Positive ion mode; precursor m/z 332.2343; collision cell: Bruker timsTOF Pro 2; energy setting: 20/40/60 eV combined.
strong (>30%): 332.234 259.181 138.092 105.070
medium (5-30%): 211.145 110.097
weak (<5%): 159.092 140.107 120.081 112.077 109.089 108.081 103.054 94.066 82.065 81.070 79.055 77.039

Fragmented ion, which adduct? [M+H]+. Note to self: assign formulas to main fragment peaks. 259.181 C16H23N2O+, 211.145 C11H19N2O2+, 140.107 C8H14NO+, 138.092 C8H12NO+, 110.097 C7H12N+, 105.070 C8H9+, 79.055 C6H7+, 77.039 C6H5+. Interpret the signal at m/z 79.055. C6H7+. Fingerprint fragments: 77.039 = phenyl. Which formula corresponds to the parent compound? C19H29N3O2. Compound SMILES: Cc1ccc(CNC(=O)C2CCN(C(C)C(=O)N(C)C)CC2)cc1.
